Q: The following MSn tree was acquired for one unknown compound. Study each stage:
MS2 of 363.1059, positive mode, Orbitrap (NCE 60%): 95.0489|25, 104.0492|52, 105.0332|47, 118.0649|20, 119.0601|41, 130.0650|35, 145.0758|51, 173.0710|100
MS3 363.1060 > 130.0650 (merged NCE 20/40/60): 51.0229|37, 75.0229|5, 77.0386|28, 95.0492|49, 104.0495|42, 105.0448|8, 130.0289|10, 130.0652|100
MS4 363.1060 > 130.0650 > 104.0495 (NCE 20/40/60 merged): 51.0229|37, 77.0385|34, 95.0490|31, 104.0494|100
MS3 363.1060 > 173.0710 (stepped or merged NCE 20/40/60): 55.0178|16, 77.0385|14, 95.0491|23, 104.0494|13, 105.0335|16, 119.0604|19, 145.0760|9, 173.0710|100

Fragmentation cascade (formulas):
C17H14F3N4O2+ -(C7H5F3N2O)-> C10H9N2O+
ADDUCT	[M+H]+
FORMULA	C17H13F3N4O2
SMILES	O=C(NCCc1nnc(-c2ccccc2)o1)c1ccnc(C(F)(F)F)c1
